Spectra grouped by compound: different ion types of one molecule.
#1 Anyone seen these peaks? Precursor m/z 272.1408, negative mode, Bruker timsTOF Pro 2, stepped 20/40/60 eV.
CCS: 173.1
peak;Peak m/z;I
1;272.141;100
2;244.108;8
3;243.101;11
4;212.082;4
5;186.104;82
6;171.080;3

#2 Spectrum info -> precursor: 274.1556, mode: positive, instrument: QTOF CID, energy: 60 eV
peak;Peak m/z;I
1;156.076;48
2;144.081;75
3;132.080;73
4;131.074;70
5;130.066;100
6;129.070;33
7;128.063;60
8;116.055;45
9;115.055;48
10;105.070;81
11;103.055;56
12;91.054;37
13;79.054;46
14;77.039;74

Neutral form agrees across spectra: 273.1481 from 272.1408 as [M-H]-, 273.1483 from 274.1556 as [M+H]+.
Q: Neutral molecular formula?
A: C15H19N3O2
Q: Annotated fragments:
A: from the [M+H]+ precursor, 156.076 C6H10N3O2+; 105.070 C8H9+; 103.055 C8H7+; 91.054 C7H7+; 77.039 C6H5+
Q: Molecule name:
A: N-[3-(2,3-dimethylphenyl)-1H-pyrazol-5-yl]-2-ethoxyacetamide
Q: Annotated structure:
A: N(C(=O)COCC)c1cc(-c2cccc(C)c2C)n[nH]1
